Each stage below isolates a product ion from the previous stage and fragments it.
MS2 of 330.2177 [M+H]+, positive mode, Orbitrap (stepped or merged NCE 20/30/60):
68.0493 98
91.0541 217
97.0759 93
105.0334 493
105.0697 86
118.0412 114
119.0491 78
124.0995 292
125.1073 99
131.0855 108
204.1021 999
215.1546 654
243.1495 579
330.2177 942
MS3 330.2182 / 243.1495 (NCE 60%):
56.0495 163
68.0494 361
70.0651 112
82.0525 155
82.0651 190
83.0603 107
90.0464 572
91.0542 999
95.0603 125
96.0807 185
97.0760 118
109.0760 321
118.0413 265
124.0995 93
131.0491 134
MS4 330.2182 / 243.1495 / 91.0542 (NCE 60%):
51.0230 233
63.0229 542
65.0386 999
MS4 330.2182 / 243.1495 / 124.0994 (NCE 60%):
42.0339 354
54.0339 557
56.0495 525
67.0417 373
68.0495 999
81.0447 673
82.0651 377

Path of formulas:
C19H28N3O2+, minus C4H9NO gives C15H19N2O+, minus C8H12N2O gives C7H7+
C19H28N3O2+, minus C4H9NO gives C15H19N2O+, minus C8H7O gives C7H12N2+
1. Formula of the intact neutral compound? C19H27N3O2
2. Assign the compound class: Benzoic acids and derivatives
3. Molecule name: Bavisant
4. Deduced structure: O=C(c1ccc(CN2CCOCC2)cc1)N1CCN(C2CC2)CC1
